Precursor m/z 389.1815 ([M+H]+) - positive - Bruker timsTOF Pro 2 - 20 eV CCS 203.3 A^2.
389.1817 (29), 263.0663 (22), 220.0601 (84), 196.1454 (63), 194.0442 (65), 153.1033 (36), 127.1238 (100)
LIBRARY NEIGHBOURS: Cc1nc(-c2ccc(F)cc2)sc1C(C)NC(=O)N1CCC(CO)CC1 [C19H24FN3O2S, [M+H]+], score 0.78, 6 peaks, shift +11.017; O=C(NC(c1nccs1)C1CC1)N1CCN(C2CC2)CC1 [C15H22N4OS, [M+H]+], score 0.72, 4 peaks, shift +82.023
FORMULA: C20H25FN4OS
FRAGMENTS: 220.0601 C12H11FNS+; 196.1454 C10H18N3O+; 194.0442 C10H9FNS+; 153.1033 C8H13N2O+; 127.1238 C7H15N2+
RDBE: 10
SMILES: Cc1nc(-c2ccc(F)cc2)sc1C(C)NC(=O)N1CCN(C2CC2)CC1
